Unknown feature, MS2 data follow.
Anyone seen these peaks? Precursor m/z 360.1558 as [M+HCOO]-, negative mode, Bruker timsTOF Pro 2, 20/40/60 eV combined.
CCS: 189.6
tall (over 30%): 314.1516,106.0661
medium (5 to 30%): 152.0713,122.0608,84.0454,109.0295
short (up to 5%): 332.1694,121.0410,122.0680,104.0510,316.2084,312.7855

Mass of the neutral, [M+HCOO]- basis: 360.1558 - 44.9982 = 315.1576 Da
Accurate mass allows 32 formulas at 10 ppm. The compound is C17H21N3O3 (-2.2 ppm, 9 rings plus double bonds).
Given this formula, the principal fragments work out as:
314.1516 C17H20N3O3-, loss of formic acid from the adduct (CH2O2)
152.0713 C8H10NO2-, loss of C10H12N2O3
122.0608 C7H8NO-, loss of C11H14N2O4
106.0661 C7H8N-, loss of C11H14N2O5
84.0454 C4H6NO-, loss of C14H16N2O4
Substructures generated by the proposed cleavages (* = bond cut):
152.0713 *N1CCOC(c2ccco2)C1
106.0661 *Cc1ccncc1C
84.0454 *C1CN(*)CCO1
Candidate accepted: c1(CCNC(=O)N2CCOC(c3ccco3)C2)ccncc1C, C17H21N3O3.
